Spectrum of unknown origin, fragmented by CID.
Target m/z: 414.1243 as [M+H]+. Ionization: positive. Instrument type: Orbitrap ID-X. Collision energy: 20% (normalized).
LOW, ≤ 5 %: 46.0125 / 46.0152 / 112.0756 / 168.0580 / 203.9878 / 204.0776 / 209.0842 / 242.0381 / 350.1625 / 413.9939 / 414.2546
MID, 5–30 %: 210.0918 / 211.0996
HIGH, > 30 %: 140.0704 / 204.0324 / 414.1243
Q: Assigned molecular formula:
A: C18H24ClN3O4S
Q: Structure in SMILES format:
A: C1CN(S(=O)(=O)CCN2C(=O)CCCC2=O)CCN1c1cc(Cl)ccc1C
